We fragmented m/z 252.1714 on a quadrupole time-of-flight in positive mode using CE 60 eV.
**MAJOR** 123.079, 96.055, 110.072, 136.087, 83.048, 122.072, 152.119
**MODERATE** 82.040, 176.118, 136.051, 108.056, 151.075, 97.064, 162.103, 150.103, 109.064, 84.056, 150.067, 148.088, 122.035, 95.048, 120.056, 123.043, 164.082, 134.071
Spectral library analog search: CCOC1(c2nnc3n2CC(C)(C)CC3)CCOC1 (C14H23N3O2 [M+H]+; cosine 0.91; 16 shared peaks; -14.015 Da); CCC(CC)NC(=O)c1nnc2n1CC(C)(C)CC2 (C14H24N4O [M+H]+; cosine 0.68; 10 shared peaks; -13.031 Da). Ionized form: [M+H]+. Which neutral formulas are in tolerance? C10H22FN3O3 (-1.6 ppm), C13H21N3O2 (+3.0 ppm), C11H26NO3P (-3.6 ppm), C12H26ClNO2 (-4.3 ppm), C8H22ClN7 (+6.4 ppm). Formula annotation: C13H21N3O2. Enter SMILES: COC1(c2nnc3n2CC(C)(C)CC3)CCOC1. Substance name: 3-(3-methoxyoxolan-3-yl)-6,6-dimethyl-5H,6H,7H,8H-[1,2,4]triazolo[4,3-a]pyridine.
